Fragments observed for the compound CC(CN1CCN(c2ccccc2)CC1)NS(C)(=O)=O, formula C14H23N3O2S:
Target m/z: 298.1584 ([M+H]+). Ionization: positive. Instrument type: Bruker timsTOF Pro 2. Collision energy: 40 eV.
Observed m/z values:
98.0967 817
104.0498 559
118.0652 152
120.0811 999
132.0812 992
136.0430 315
160.0998 633
163.1231 274
175.1233 299
179.0854 214
203.1540 252
298.1590 187
CCS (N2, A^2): 167.8
